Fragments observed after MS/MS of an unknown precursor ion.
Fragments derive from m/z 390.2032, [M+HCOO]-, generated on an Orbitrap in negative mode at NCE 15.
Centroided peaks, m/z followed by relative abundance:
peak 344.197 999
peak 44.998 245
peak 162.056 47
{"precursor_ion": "C20H28N3O5-", "fragments": "344.197 C19H26N3O3-; 162.056 C9H8NO2-", "formula": "C19H27N3O3", "rdbe": "8", "smiles": "O=C(NCCc1cccc(O)c1)N1CCC(C(=O)N2CCCC2)CC1"}
